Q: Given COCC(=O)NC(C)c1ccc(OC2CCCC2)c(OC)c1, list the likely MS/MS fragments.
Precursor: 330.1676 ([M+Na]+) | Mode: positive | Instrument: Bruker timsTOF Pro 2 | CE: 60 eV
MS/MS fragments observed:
<pre>
65.0405	6
79.0532	5
80.0637	4
91.0539	100
98.0972	6
107.0466	15
107.0501	18
118.0369	6
119.0496	57
135.0416	5
136.0507	7
136.0530	19
146.0615	7
151.0729	6
167.0868	5
</pre>
Ion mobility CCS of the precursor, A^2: 185.8
